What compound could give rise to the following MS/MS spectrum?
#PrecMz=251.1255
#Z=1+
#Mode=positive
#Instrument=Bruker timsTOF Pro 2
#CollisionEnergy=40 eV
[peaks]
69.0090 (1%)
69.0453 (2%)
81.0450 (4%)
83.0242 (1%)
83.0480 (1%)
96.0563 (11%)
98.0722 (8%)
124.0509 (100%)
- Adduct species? [M+H]+
- Give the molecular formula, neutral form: C10H14N6O2
- SMILES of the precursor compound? Cc1noc(C(C)NC(=O)Nc2ccnn2C)n1
